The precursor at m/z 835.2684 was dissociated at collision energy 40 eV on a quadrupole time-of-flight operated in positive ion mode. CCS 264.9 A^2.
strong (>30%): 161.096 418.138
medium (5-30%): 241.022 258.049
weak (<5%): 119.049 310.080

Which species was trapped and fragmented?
[2M+H]+
Neutral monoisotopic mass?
417.1300
Report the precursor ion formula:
C42H37F6N6O6+
Interpreted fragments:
418.138 C21H19F3N3O3+, 241.022 C10H4F3N2O2+, 161.096 C11H13O+
Give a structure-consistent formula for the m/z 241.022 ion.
C10H4F3N2O2+
Determine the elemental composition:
C21H18F3N3O3
Count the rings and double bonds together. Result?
13
Substructure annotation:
amide; methoxy; benzene ring; trifluoromethyl
Structure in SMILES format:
COc1ccccc1C1(CNC(=O)c2cccc(-c3noc(C(F)(F)F)n3)c2)CC1
